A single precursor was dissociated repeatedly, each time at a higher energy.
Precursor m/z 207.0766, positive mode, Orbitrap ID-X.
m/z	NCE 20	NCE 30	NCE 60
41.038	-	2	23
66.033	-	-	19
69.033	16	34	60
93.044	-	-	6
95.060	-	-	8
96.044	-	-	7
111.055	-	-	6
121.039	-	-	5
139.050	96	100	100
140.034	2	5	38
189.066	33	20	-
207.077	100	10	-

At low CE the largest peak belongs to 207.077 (C10H11N2O3+); by high CE, 139.050 (C6H7N2O2+) is largest.
{"adduct": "[M+H]+", "fragments": "189.066 C10H9N2O2+, 139.050 C6H7N2O2+, 69.033 C4H5O+, 66.033 C4H4N+, 41.038 C3H5+", "formula": "C10H10N2O3", "smiles": "O=C(O)c1ccnc(NC(=O)C2CC2)c1"}
